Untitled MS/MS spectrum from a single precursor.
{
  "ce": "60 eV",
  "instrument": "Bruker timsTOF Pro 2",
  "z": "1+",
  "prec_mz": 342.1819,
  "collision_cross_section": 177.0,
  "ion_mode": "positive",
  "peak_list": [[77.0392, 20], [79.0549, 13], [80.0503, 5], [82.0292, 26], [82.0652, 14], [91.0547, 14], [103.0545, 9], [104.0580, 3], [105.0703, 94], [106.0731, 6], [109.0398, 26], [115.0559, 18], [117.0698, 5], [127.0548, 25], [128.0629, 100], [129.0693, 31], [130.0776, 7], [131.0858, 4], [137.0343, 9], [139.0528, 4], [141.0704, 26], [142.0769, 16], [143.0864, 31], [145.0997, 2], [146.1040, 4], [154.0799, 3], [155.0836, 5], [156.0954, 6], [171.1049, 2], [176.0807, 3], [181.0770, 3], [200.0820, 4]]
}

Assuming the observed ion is [M+H]+, M is 342.1819 - 1.0073 = 341.1746 Da.
Within 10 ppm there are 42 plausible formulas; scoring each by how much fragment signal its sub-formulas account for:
C12H23N9OS 0.0 ppm, 98%
C19H23N3O3 +2.0 ppm, 99%
C13H24N7O2P +5.0 ppm, 98%
C12H20FN9O2 +6.5 ppm, 98%
C14H21F2N7O -8.6 ppm, 97%
With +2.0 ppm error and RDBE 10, C19H23N3O3 fits the fragments better than the alternatives.
Key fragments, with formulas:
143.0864 C11H11+, loss of C8H13N3O3
141.0704 C11H9+, loss of C8H15N3O3
128.0629 C10H8+, loss of C9H16N3O3
127.0548 C10H7+, loss of C9H17N3O3
115.0559 C9H7+, loss of C10H17N3O3
109.0398 C5H5N2O+, loss of C14H19NO2
105.0703 C8H9+, loss of C11H15N3O3
82.0292 C4H4NO+, loss of C15H20N2O2
77.0392 C6H5+, loss of C13H19N3O3; phenyl
Spectrum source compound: COc1cc(C(=O)N2CCC(Cc3ccccc3CO)CC2)ncn1, C19H23N3O3.
